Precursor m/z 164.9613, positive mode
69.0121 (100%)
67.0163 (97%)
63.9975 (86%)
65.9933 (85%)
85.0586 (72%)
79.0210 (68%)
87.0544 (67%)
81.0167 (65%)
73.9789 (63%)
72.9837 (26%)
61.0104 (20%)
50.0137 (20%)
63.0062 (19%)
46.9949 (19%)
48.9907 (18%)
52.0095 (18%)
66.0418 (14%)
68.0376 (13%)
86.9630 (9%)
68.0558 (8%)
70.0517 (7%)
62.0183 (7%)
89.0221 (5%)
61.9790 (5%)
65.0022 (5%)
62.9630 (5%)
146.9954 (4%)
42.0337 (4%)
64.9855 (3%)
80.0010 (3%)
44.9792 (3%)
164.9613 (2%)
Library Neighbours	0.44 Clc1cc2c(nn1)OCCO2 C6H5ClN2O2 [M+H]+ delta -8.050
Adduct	[M+H]+
Formula	C4H2Cl2N2O
Instrument	Orbitrap ID-X
Collision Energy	NCE 60
